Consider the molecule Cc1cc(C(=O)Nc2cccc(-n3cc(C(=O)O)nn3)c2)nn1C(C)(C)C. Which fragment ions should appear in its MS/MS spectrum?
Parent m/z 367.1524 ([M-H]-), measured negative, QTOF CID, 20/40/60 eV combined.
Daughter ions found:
above 30% of base peak: [323.164 [C17H19N6O-], 295.154]
5-30%: [157.039 [C9H5N2O-], 255.138, 81.046 [C4H5N2-], 132.056]
below 5%: [239.093]
